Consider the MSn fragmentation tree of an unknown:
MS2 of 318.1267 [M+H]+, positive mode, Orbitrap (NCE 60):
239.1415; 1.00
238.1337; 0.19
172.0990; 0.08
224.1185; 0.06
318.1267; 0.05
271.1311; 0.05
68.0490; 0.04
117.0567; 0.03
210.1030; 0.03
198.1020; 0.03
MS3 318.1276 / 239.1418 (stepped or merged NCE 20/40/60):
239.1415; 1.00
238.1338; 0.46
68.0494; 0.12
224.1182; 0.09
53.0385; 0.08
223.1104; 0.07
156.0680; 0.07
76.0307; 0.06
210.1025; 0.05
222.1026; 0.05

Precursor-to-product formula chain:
C16H20N3O2S+, minus CH3O2S gives C15H17N3+
- What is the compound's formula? C16H19N3O2S
- Give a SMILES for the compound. CCc1cc(Nc2ccc(S(C)(=O)=O)cc2)nc(C2CC2)n1
